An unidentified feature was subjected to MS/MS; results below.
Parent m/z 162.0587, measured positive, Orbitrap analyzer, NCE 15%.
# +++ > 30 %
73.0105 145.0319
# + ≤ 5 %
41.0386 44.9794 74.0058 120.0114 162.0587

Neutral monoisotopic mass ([M+H]+): 162.0587 - 1.0073 = 161.0514 Da
At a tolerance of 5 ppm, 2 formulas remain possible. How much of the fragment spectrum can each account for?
C4H5F2N5 +0.8 ppm, 42%
C6H11NO2S +2.3 ppm, 100%
Under C6H11NO2S, m/z 73.0105 reads as C3H5S+; under C4H5F2N5 it has no valid formula.
Fragment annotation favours C6H11NO2S, with a +2.3 ppm error and RDBE of 2.
Fragments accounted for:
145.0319 C6H9O2S+, loss of ammonia (H3N)
73.0105 C3H5S+, loss of C3H7NO2
41.0386 C3H5+, loss of C3H7NO2S
For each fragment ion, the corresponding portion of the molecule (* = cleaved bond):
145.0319 *C(CSCC=C)C(=O)O
73.0105 *SCC=C
What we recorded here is S-allyl-L-cysteine, with formula C6H11NO2S and SMILES C=CCSCC(N)C(=O)O.
State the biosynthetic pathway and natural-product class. Amino acids and Peptides / Small peptides / Aminoacids
Source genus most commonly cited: Allium
